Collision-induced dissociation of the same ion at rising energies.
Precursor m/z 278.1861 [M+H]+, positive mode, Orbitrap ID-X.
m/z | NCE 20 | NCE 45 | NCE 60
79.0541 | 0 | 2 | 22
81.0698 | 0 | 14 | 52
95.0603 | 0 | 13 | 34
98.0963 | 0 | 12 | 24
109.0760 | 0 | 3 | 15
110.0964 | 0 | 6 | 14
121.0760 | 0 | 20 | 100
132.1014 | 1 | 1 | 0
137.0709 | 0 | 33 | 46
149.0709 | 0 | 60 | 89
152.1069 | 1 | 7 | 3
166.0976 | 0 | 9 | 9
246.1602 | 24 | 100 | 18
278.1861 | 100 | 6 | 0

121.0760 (C7H9N2+) becomes the base peak at high energy, while 278.1861 (C15H24N3O2+) holds that role at low energy.
{"formula": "C15H23N3O2", "smiles": "COC1(CNC(=O)C2CCc3nccn3C2)CCCC1"}
